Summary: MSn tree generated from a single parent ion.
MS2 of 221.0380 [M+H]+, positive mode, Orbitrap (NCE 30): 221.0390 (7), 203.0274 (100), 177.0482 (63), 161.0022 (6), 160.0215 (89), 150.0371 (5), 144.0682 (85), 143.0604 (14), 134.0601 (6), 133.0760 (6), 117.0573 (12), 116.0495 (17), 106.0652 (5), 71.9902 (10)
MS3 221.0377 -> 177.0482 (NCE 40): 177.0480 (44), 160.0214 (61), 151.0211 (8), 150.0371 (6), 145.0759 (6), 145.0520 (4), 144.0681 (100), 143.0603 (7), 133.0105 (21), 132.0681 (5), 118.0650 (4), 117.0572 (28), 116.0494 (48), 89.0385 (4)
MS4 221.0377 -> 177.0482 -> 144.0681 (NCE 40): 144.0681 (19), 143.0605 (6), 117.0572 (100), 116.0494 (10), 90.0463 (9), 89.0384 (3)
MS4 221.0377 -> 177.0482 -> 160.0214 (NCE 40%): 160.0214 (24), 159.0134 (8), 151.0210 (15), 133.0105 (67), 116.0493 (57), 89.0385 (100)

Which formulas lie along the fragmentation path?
C10H9N2O2S+ -(CO2)-> C9H9N2S+ -(HS)-> C9H8N2+
C10H9N2O2S+ -(CO2)-> C9H9N2S+ -(H3N)-> C9H6NS+
Formula: C10H8N2O2S
Smiles: Nc1c(-c2ccccc2)nsc1C(=O)O
